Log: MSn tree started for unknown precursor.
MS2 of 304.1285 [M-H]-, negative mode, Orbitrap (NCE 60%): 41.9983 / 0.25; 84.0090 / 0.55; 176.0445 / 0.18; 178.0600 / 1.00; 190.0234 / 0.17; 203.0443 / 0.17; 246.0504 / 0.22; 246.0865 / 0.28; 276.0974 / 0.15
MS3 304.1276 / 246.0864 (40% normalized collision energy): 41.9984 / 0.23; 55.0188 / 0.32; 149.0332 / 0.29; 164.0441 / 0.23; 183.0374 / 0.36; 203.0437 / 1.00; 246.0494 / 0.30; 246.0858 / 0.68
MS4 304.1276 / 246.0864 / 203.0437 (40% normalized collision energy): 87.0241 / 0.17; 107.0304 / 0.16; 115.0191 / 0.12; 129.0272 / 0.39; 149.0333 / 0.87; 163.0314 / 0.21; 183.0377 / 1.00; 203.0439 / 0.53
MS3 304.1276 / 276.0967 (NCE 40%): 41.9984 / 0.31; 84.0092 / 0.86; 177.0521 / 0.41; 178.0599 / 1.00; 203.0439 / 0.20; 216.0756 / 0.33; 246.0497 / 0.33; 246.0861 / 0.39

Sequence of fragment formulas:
C13H17F3N3O2-, minus C3H6O gives C10H11F3N3O-, minus C2H5N gives C8H6F3N2O-
C13H17F3N3O2-, minus C2H4 gives C11H13F3N3O2-
{"formula": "C13H18F3N3O2", "smiles": "O=C(Nc1c(C)c(C(F)(F)F)nn1C)C1(COC)CCC1"}
